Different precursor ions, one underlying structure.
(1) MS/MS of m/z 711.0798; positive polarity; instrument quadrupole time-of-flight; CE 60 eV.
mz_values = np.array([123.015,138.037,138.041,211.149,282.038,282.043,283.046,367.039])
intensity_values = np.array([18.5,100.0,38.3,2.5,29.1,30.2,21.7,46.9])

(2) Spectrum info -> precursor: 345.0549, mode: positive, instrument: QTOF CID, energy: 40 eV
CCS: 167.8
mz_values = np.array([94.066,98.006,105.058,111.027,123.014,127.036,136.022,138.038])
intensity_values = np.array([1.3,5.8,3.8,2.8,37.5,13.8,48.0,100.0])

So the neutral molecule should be 344.0453 from 711.0798 as [2M+Na]+, 344.0476 from 345.0549 as [M+H]+.
Give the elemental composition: C14H14F2N2O2S2
Product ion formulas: from the [M+H]+ precursor, 138.038 C7H8NS+; 136.022 C7H6NS+; 123.014 C6H5NS+; 98.006 C4H4NS+
Give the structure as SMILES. O=S(=O)(Cc1c(F)cccc1F)NC(c1nccs1)C1CC1
Give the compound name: N-[cyclopropyl(1,3-thiazol-2-yl)methyl]-1-(2,6-difluorophenyl)methanesulfonamide
